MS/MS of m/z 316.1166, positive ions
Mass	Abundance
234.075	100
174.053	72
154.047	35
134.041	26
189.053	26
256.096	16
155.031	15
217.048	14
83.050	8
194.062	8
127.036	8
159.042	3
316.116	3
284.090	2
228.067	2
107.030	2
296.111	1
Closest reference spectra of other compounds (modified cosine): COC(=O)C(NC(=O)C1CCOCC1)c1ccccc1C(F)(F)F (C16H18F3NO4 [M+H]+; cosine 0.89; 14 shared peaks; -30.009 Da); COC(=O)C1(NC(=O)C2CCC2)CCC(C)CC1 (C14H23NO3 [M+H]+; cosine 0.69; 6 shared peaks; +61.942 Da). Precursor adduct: [M+H]+. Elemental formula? C15H16F3NO3. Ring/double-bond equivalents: 7. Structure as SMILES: N(C(=O)C1CCC1)C(C(=O)OC)c1ccccc1C(F)(F)F. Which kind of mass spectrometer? Bruker timsTOF Pro 2. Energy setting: stepped 20/40/60 eV. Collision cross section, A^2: 162.6.
